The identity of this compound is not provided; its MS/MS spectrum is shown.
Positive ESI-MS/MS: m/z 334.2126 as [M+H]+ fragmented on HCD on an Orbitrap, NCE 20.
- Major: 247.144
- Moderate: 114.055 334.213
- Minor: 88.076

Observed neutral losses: C4H9NO (morpholine) to 247.144. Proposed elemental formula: C18H27N3O3. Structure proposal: Cc1cccc(C(CNC(=O)N2CCOCC2)N2CCOCC2)c1.
